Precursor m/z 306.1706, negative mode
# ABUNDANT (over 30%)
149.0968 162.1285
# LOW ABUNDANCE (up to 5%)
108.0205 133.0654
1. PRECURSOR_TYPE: [M-H]-
2. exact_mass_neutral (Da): 307.1784
3. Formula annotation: C17H25NO4
4. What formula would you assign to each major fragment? 162.1285 C11H16N-; 149.0968 C10H13O-
5. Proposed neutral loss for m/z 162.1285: C6H8O4
6. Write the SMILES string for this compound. CC(Oc1cccc(C(C)(C)C)c1)C(=O)N(C)CCC(=O)O
7. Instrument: Orbitrap ID-X
8. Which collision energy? NCE 60%
